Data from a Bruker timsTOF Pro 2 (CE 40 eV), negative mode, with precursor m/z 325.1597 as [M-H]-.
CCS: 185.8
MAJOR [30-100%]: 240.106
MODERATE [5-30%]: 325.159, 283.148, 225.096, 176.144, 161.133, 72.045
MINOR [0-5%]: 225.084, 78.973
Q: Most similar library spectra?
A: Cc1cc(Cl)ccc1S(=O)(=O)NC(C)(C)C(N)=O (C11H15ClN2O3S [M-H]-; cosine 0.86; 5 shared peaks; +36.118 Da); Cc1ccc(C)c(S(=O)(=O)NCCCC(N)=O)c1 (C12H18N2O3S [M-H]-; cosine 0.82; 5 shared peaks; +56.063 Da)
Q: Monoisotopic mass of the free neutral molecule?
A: 326.1664
Q: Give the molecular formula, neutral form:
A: C16H26N2O3S
Q: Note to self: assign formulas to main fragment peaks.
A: 240.106 C12H18NO2S-, 161.133 C12H17-, 72.045 C3H6NO-
Q: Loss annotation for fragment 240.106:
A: C4H7NO
Q: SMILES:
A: CNC(=O)CCNS(=O)(=O)c1c(C)cc(C(C)(C)C)cc1C
